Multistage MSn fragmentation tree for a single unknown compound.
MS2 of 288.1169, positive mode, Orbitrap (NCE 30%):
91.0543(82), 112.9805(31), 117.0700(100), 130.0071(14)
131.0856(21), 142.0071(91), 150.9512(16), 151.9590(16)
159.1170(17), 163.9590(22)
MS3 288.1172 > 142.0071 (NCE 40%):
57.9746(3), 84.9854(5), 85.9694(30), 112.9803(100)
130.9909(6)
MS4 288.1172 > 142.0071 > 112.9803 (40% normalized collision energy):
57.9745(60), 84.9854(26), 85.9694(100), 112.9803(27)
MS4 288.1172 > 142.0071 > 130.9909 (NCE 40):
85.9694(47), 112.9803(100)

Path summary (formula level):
C15H18N3OS+ -(C11H14)-> C4H4N3OS+ -(CH3N)-> C3HN2OS+
ADDUCT: [M+H]+
FORMULA: C15H17N3OS
SMILES: O=C(c1cnsn1)N1CCCC1CCc1ccccc1
